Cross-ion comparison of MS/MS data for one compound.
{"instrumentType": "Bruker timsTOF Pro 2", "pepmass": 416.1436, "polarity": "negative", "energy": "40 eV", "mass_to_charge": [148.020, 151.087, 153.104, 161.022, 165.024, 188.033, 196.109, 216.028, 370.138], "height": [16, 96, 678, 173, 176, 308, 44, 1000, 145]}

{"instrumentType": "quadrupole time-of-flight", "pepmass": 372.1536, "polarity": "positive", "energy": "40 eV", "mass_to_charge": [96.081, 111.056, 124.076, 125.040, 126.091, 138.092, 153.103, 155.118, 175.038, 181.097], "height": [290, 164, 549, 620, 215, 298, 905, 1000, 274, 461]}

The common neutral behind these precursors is 371.1454 from 416.1436 as [M+HCOO]-, 371.1463 from 372.1536 as [M+H]+.
Which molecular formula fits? C17H20F3N3O3. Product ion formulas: from the [M+H]+ precursor, 181.097 C9H13N2O2+; 155.118 C8H15N2O+; 153.103 C8H13N2O+; 125.040 C7H6FO+; 124.076 C7H10NO+. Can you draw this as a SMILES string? CN1CC2C(CCCN2C(=O)NCc2ccc(OC(F)F)c(F)c2)C1=O.
